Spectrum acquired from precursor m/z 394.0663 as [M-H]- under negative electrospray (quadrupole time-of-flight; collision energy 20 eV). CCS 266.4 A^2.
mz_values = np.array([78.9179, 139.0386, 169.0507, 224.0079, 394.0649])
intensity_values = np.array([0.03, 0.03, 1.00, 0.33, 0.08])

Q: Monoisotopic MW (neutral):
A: 395.0732
Q: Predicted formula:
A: C18H22BrNO4
Q: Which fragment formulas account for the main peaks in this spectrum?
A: 224.0079 C10H11BrN-; 169.0507 C8H9O4-
Q: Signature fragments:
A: 78.9179 = bromide
Q: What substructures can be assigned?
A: carboxylic acid; amide; benzene ring; aryl bromide
Q: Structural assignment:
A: CC1(C)CN(C(=O)C2(CC(=O)O)CCOCC2)c2cc(Br)ccc21
